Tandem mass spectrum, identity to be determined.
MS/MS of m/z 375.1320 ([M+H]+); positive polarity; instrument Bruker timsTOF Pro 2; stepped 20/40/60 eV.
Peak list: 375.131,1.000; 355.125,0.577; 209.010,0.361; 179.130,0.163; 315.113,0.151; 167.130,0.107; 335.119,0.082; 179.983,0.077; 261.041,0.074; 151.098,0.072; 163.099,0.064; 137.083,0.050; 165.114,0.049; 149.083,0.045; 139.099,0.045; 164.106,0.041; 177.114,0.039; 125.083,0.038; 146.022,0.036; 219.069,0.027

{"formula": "C15H18ClF3N6", "smiles": "CN(C)c1n[nH]c(C2CCN(c3ncc(C(F)(F)F)cc3Cl)CC2)n1"}
